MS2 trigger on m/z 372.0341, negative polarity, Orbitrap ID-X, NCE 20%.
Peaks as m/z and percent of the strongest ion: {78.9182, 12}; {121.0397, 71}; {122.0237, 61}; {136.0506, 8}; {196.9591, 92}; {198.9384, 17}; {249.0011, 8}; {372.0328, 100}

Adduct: [M-H]-. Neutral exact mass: 373.0426. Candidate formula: C17H16BrN3O2. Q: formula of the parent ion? C17H15BrN3O2-. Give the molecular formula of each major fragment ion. 249.0011 C11H10BrN2-, 122.0237 C6H4NO2-, 121.0397 C6H5N2O-, 78.9182 Br-. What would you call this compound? 5-(4-bromophenyl)-3-ethyl-1-isonicotinoyl-4,5-dihydro-1H-pyrazol-5-ol. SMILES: CCC1=NN(C(=O)c2ccncc2)C(O)(c2ccc(Br)cc2)C1.
